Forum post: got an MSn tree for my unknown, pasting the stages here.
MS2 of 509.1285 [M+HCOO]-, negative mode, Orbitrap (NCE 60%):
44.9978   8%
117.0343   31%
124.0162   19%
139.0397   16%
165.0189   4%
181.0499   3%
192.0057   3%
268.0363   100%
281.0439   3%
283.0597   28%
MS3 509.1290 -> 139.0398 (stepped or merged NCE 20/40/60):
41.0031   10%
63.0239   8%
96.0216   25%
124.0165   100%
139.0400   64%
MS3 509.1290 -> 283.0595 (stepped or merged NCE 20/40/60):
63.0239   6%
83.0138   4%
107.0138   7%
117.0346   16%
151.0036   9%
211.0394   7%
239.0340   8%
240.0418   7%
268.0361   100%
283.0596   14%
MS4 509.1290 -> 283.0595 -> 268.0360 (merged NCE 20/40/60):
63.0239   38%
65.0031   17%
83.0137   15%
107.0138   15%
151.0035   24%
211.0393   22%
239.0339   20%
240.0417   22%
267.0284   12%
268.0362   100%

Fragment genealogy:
C23H25O13- -(C16H18O10)-> C7H7O3-
C23H25O13- -(C7H14O8)-> C16H11O5- -(CH3)-> C15H8O5-
1. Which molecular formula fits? C22H24O11
2. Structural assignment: COc1cc(O)c2c(=O)cc(C3(O)C=CC(OC4OC(CO)C(O)C(O)C4O)C=C3)oc2c1
